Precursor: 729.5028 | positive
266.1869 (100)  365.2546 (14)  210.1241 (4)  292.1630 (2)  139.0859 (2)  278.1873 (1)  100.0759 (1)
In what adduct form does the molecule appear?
[2M+H]+
Best-fit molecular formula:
C19H32N4O3
Structure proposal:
CC(C)(C)N1C(=O)CC(CNC2CCOC2)C1c1cnn(CCOC)c1
MS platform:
Bruker timsTOF Pro 2
Collision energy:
40 eV
Collision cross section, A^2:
277.0
